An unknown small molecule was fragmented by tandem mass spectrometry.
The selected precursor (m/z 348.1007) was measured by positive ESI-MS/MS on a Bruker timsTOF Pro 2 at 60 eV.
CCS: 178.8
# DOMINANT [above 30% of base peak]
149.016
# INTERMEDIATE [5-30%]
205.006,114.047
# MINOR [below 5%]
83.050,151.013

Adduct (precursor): [M+H]+
Neutral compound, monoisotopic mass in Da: 347.0924
Annotate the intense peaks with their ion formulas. 205.006 C11H6ClO2+; 149.016 C9H6Cl+; 114.047 C9H6+
Which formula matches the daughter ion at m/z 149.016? C9H6Cl+
Q: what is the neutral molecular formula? C18H18ClNO4
What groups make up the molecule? amide; benzene ring; morpholine; furan; aryl chloride
Compound: 9-[5-(2-chlorophenyl)furan-2-carbonyl]-2,6-dioxa-9-azaspiro[4.5]decane
Structure, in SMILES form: O=C(c1ccc(-c2ccccc2Cl)o1)N1CCOC2(CCOC2)C1
